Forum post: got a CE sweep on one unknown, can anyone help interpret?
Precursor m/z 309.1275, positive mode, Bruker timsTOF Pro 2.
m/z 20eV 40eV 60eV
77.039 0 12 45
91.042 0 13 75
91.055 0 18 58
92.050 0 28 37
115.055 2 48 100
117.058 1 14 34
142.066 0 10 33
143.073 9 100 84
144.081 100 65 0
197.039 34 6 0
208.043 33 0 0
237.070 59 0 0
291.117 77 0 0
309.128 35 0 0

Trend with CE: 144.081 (C10H10N+) dominant early, 115.055 (C9H7+) dominant late.
1. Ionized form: [M+H]+
2. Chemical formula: C15H20N2O3S
3. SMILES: CC#CCNc1cccc(S(=O)(=O)N2CCC(O)CC2)c1
